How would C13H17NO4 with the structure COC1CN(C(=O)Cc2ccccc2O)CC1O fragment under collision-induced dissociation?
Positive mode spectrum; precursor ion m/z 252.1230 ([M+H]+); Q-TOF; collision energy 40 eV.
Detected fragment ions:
low [<5%]: [100.077]
mid [5-30%]: [118.087; 86.061; 79.055; 77.040; 68.051]
high [>30%]: [107.050]
CCS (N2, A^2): 155.1
